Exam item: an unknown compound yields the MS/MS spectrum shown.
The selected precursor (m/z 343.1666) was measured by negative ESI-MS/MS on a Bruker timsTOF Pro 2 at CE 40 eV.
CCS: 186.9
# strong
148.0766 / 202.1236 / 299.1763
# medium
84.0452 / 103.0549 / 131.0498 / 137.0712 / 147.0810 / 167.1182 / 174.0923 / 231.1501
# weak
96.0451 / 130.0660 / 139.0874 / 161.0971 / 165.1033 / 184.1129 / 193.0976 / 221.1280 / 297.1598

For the [M-H]- case the neutral comes to 343.1666 + 1.0073 = 344.1739 Da.
52 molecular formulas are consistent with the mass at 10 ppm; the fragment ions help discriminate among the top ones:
C10H26FN6O4P +0.5 ppm, 80%
C19H24N2O4 +0.8 ppm, 100%
C16H25FN2O5 -2.5 ppm, 99%
Tied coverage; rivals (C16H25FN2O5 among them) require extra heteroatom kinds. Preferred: C19H24N2O4, +0.8 ppm, RDBE 9.
Here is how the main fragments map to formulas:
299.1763 C18H23N2O2-, loss of carbon dioxide (CO2)
231.1501 C14H19N2O-, loss of C5H4O3
202.1236 C13H16NO-, loss of C6H7NO3
174.0923 C11H12NO-, loss of C8H11NO3
148.0766 C9H10NO-, loss of C10H13NO3
137.0712 C7H9N2O-, loss of C12H14O3
131.0498 C9H7O-, loss of C10H16N2O3
103.0549 C8H7-, loss of C11H16N2O4
84.0452 C4H6NO-, loss of C15H17NO3
Cleaved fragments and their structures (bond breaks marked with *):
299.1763 *c1ccccc1CCC(=O)NC1CCN(C(=O)C2CC2)CC1
231.1501 *c1ccccc1CCC(=O)NC1CCN(*)CC1
148.0766 *NC(=O)CCc1ccccc1*
137.0712 *CC(=O)NC1CCN(*)CC1
Solution: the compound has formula C19H24N2O4 and SMILES O=C(CCc1ccccc1C(=O)O)NC1CCN(C(=O)C2CC2)CC1.
